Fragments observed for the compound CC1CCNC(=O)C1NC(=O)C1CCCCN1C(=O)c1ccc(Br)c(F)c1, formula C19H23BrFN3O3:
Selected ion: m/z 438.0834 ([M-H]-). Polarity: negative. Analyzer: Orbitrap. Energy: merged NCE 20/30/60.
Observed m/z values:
# mz	RA
78.9183	1.00
204.0823	0.29
438.0832	0.29
284.0084	0.28
264.1347	0.27
172.9402	0.18
153.0664	0.15
184.0761	0.12
41.9981	0.08
327.0146	0.06
